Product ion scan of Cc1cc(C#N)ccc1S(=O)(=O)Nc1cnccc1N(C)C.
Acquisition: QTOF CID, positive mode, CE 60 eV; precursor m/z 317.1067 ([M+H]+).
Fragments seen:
m/z,INTENSITY (%),Annotation
108.069,100,C6H8N2+
122.072,79,C6H8N3+
95.061,38,C5H7N2+
80.050,29,C5H6N+
93.045,21,C5H5N2+
107.061,15,C6H7N2+
81.057,12,
94.053,8,C5H6N2+
105.045,8,C6H5N2+
79.042,6,C5H5N+
Collision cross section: 173.7
